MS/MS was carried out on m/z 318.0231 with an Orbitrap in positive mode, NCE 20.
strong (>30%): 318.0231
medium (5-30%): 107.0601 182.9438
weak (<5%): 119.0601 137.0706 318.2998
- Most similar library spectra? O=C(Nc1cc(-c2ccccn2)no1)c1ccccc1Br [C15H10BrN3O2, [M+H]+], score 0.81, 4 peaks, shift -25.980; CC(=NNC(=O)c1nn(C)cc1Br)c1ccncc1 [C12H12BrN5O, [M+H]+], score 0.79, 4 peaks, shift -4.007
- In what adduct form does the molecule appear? [M+H]+
- Monoisotopic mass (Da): 317.0164
- Best-fit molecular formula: C14H12BrN3O
- Interpreted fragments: 182.9438 C7H4BrO+; 107.0601 C6H7N2+
- Structure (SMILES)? O=C(c1cccc(Br)c1)N1CCc2ncncc2C1
